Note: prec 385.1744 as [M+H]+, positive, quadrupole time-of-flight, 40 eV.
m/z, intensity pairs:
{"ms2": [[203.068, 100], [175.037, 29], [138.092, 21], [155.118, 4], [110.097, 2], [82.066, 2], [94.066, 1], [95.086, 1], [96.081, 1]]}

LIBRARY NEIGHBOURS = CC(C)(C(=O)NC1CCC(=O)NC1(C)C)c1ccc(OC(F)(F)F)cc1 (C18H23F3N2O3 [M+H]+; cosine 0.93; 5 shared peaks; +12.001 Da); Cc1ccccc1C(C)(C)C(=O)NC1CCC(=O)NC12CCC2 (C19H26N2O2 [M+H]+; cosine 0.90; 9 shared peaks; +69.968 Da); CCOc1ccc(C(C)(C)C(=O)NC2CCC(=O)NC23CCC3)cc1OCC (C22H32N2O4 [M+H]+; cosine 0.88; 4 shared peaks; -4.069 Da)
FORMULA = C19H23F3N2O3
FRAGMENTS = 203.068 C10H10F3O+, 155.118 C8H15N2O+, 138.092 C8H12NO+
SMILES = CC(C)(C(=O)NC1CCC(=O)NC12CCC2)c1ccc(OC(F)(F)F)cc1
NAME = 2-methyl-N-{6-oxo-5-azaspiro[3.5]nonan-9-yl}-2-[4-(trifluoromethoxy)phenyl]propanamide
